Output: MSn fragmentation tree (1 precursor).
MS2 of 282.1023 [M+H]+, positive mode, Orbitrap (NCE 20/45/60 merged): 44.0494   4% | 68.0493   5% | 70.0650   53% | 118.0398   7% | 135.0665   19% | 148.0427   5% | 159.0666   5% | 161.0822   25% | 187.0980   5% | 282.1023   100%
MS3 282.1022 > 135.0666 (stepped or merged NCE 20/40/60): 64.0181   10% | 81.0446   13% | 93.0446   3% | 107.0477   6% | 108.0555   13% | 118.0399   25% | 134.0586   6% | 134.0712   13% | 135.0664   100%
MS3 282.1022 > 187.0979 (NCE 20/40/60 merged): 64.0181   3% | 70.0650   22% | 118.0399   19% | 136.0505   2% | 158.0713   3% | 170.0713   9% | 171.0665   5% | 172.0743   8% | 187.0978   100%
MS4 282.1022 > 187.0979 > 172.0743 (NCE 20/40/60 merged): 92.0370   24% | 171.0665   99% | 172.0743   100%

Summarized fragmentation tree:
C11H16N5O2S+ -(C5H9NO2S)-> C6H7N4+
C11H16N5O2S+ -(CH5NO2S)-> C10H11N4+ -(CH3)-> C9H8N4+
FORMULA: C11H15N5O2S
SMILES: CS(=O)(=O)NC1CC(Nc2ncnc3[nH]ccc23)C1
